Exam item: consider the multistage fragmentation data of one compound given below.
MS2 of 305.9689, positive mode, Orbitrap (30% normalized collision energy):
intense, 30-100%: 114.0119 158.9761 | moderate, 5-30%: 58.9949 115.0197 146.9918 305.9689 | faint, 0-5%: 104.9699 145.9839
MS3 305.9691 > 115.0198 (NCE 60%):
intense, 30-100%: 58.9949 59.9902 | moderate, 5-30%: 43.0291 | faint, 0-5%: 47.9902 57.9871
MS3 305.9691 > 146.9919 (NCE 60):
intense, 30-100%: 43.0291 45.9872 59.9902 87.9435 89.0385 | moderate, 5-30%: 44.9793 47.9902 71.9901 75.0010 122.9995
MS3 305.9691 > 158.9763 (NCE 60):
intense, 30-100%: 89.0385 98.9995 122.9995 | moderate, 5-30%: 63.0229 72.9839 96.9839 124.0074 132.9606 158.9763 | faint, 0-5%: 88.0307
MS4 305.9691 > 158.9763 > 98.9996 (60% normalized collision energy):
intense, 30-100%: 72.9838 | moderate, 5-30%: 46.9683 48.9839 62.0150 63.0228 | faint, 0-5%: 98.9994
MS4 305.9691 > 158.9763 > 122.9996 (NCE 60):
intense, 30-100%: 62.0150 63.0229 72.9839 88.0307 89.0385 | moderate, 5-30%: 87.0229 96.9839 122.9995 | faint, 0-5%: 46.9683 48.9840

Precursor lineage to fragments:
C10H10Cl2N3S2+ -(C7H5Cl2S)-> C3H5N3S+
C10H10Cl2N3S2+ -(C7H5Cl2)-> C3H5N3S2+
C10H10Cl2N3S2+ -(C3H5N3S2)-> C7H5Cl2+ -(C2HCl)-> C5H4Cl+
C10H10Cl2N3S2+ -(C3H5N3S2)-> C7H5Cl2+ -(ClH)-> C7H4Cl+
- So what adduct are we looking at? [M+H]+
- Neutral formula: C10H9Cl2N3S2
- Annotation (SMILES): Nc1nnc(CSCc2ccc(Cl)cc2Cl)s1
